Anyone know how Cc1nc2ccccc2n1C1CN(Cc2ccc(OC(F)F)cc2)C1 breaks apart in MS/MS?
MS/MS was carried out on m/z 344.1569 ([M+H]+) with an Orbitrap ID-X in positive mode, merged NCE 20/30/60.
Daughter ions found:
58.065, 3 <C3H8N+>
86.096, 5
107.049, 79 <C7H7O+>
109.039, 24
157.046, 100 <C8H7F2O+>
171.049, 2 <C8H7F2NO+>
191.063, 4
212.088, 42 <C11H12F2NO+>
299.096, 23
344.155, 19 <C19H20F2N3O+>
